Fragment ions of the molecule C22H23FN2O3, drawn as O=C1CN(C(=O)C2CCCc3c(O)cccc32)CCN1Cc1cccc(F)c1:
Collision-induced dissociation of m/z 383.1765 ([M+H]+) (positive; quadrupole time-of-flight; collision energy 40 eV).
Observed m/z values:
91.055 [3]
107.050 [3]
109.045 [34]
119.086 [6]
132.058 [2]
147.081 [100]
152.088 [3]
181.114 [7]
209.109 [18]
255.119 [3]
CCS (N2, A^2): 191.9
